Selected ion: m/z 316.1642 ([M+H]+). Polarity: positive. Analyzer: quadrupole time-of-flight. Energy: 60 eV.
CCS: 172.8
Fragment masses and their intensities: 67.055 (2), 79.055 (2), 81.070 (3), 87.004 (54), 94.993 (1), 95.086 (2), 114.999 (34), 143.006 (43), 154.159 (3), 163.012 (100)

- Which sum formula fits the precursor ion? C15H21F3N3O+
- Loss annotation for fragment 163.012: C10H19N
- Molecular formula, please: C15H20F3N3O
- Can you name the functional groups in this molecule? amide; piperidine; pyrazole; trifluoromethyl
- Proposed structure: O=C(c1cc(C(F)(F)F)n[nH]1)N1CCC2(CCCCC2)CC1
